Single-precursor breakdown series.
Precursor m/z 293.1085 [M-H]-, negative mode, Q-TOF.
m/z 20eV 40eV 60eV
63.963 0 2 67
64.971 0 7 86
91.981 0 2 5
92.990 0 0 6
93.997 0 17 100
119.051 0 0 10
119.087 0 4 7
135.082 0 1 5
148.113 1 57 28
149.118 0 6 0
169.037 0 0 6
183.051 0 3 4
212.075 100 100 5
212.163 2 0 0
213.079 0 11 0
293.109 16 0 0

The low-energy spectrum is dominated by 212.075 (C10H14NO2S-), the high-energy spectrum by 93.997 (CH4NO2S-).
1. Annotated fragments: 212.075 C10H14NO2S-; 93.997 CH4NO2S-; 64.971 HO2S-; 63.963 O2S-
2. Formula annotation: C13H18N4O2S
3. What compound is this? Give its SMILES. N(C)(Cc1nnc[nH]1)S(=O)(=O)c1cccc(C(C)C)c1
4. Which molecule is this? N-methyl-3-(propan-2-yl)-N-[(4H-1,2,4-triazol-3-yl)methyl]benzene-1-sulfonamide
